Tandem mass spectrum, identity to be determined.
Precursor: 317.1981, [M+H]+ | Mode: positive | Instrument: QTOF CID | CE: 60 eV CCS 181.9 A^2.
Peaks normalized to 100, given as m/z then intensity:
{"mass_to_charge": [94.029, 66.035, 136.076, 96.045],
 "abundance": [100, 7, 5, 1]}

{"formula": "C17H24N4O2", "smiles": "Cc1cc(CN2CCN(C(=O)c3cccn3C(C)C)CC2)no1"}
